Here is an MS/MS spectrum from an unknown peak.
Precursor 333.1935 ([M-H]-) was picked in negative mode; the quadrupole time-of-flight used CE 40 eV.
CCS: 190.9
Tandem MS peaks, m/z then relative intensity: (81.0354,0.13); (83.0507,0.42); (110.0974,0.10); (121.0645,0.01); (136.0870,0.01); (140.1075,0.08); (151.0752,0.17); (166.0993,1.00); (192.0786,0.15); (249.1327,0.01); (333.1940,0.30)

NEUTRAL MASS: 334.2005
PRECURSOR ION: C17H25N4O3-
FORMULA: C17H26N4O3
SMILES: c1c(C2CCCO2)nn(C)c1NC(=O)N1CCOC2(CCCC2)C1
